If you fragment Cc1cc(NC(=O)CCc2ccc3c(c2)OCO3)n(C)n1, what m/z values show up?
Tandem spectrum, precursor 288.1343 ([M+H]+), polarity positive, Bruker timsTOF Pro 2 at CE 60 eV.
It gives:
DOMINANT	77.0384 [C6H5+], 97.0635, 112.0872 [C5H10N3+], 135.0445 [C8H7O2+]
INTERMEDIATE	79.0541 [C6H7+], 95.0605 [C5H7N2+], 96.0558 [C4H6N3+], 105.0335 [C7H5O+]
CCS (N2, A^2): 163.7
